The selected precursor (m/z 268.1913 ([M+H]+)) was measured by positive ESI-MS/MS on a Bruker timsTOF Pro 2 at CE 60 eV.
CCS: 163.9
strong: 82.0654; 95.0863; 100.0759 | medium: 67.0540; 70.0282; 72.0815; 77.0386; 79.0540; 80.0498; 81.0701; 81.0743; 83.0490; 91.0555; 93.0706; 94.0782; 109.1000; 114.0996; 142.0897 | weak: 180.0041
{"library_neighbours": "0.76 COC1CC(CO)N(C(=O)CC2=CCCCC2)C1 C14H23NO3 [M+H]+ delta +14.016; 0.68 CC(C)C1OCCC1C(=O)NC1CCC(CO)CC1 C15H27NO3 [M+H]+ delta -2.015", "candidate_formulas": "C15H25NO3 (+2.2 ppm), C10H26ClN5O (+5.4 ppm), C13H22FN5 (-7.1 ppm); 8 CHNOPSFCl formulas within 10 ppm", "formula": "C15H25NO3", "fragments": "109.1000 C8H13+; 100.0759 C5H10NO+; 95.0863 C7H11+; 93.0706 C7H9+; 82.0654 C5H8N+; 80.0498 C5H6N+; 70.0282 C3H4NO+; 67.0540 C5H7+", "smiles": "C(=O)(CC1CC2CCC1C2)N1CC(O)CC1COC"}
